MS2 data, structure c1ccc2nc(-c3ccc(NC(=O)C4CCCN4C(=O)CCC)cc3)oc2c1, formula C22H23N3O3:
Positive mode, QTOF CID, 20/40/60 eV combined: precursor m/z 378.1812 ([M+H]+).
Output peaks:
strong (>30%): 140.108 [C8H14NO+] 168.103 [C9H14NO2+] 70.066 [C4H8N+]
medium (5-30%): 211.088 [C13H11N2O+] 378.182 [C22H24N3O3+] 308.141 [C18H18N3O2+]
